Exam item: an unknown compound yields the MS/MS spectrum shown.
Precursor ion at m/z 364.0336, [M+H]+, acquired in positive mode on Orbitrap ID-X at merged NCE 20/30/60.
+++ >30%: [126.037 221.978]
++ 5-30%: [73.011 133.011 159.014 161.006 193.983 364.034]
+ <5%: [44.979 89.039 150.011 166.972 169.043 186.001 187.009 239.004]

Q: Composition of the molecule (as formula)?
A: C16H14ClN3OS2
Q: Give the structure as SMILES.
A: Cc1csc(CCNC(=O)c2sc(Cl)nc2-c2ccccc2)n1
